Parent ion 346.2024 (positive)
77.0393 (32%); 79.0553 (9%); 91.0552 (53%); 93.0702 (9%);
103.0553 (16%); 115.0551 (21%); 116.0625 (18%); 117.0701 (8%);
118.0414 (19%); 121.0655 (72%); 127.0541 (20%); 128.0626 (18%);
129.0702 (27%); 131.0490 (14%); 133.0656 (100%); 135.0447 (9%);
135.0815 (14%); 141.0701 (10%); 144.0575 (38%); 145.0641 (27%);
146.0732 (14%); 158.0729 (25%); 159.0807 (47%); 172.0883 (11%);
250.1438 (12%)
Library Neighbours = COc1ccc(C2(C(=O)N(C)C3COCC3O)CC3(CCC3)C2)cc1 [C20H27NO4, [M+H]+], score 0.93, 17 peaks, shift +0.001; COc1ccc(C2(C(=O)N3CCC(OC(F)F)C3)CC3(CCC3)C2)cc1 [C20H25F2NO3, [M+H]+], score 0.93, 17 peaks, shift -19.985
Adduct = [M+H]+
Formula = C20H27NO4
Fragments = 159.0807 C11H11O+, 144.0575 C10H8O+, 133.0656 C9H9O+, 121.0655 C8H9O+, 91.0552 C7H7+
Diagnostic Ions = 77.0393 = phenyl
Name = 4-(hydroxymethyl)-1-[2-(4-methoxyphenyl)spiro[3.3]heptane-2-carbonyl]pyrrolidin-3-ol
Smiles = C(O)C1CN(C(=O)C2(c3ccc(OC)cc3)CC3(CCC3)C2)CC1O
Instrument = Bruker timsTOF Pro 2
Collision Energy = 60 eV
Ccs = 183.9
